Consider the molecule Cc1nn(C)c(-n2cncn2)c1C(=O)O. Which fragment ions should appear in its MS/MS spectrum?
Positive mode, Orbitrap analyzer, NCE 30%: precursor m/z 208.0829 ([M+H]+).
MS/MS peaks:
[
{136.051, 2.3}
{138.066, 7.1}
{163.062, 100.0}
{164.046, 21.6}
{190.073, 23.5} [C8H8N5O+]
{208.083, 9.5} [C8H10N5O2+]
]
